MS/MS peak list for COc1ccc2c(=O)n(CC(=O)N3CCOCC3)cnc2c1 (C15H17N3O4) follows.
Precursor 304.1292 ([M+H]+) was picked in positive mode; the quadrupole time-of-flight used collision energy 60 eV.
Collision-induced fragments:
strong (>30%): 100.0761
medium (5-30%): 70.0650 72.0806 77.0386 86.0602 117.0211 134.0601 159.0561 160.0394 161.0708 162.0555
weak (<5%): 102.0340 118.0526 119.0372 135.0443 146.0475 147.0314
